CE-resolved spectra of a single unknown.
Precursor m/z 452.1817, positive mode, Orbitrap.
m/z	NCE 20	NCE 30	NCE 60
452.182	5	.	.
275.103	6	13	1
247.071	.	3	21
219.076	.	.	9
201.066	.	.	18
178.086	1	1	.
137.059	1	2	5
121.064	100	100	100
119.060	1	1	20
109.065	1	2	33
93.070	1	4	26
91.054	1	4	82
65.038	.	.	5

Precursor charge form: [M+H]+. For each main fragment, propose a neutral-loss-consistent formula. 275.103 C14H15N2O4+, 247.071 C12H11N2O4+, 201.066 C11H9N2O2+, 121.064 C8H9O+, 109.065 C7H9O+, 93.070 C7H9+, 91.054 C7H7+. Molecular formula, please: C24H25N3O6. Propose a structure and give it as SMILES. C(Oc1cc(=O)n(-c2ccc(C)cc2)nc1C(=O)OCC)C(=O)NCc1ccccc1OC.
